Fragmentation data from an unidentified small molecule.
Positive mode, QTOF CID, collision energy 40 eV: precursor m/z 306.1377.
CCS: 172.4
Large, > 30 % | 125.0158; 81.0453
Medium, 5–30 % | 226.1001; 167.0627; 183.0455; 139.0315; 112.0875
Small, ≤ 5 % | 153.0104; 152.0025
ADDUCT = [M+H]+
FORMULA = C16H20ClN3O
SMILES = CC(C)C(C(=O)N(C)Cc1c[nH]cn1)c1cccc(Cl)c1
